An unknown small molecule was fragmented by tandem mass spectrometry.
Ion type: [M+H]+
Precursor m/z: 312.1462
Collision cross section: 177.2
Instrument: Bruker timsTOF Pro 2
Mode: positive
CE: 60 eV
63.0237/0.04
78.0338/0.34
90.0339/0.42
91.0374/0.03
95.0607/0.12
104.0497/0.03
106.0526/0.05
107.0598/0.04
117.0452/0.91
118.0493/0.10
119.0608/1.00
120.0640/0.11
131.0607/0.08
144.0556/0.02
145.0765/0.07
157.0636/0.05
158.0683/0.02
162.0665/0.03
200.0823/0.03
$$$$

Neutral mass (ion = [M+H]+): 312.1462 - 1.0073 = 311.1389 Da.
Candidate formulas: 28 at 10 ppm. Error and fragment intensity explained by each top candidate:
C13H18FN5O3 -1.4 ppm, 98%
C16H17N5O2 +2.2 ppm, 98%
C13H21N5O2S -8.6 ppm, 97%
Fragment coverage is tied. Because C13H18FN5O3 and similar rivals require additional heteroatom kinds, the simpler C16H17N5O2 is chosen (+2.2 ppm; RDBE 11).
Sub-formulas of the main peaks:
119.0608 C7H7N2+, loss of C9H11N3O2
117.0452 C7H5N2+, loss of C9H13N3O2
95.0607 C5H7N2+, loss of C11H11N3O2
90.0339 C6H4N+, loss of C10H14N4O2
78.0338 C5H4N+, loss of C11H14N4O2
Each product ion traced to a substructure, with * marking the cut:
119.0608 *c1ccc(C#N)c(C)n1
117.0452 *c1ccc(C#N)c(C)n1
95.0607 *CC(*)c1ncc[nH]1
90.0339 *c1ccc(*)c(C)n1
With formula C16H17N5O2, the structure that explains the spectrum is n1c(C(=O)N2CC(OC)CC2c2ncc[nH]2)ccc(C#N)c1C.
